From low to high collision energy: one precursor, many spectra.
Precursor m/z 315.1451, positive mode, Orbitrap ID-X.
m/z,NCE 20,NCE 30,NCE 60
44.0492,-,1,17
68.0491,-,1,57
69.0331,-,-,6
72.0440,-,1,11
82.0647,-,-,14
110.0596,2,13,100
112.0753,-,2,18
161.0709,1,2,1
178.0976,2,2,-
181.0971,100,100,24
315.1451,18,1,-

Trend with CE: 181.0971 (C9H13N2O2+) dominant early, 110.0596 (C6H8NO+) dominant late.
Question: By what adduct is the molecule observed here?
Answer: [M+H]+
Question: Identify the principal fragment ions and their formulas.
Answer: 181.0971 C9H13N2O2+; 112.0753 C6H10NO+; 110.0596 C6H8NO+; 82.0647 C5H8N+; 72.0440 C3H6NO+; 68.0491 C4H6N+; 44.0492 C2H6N+
Question: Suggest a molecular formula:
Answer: C16H18N4O3
Question: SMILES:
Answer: Cc1noc(C)c1CC(=O)NCCn1cc(-c2ccoc2)cn1
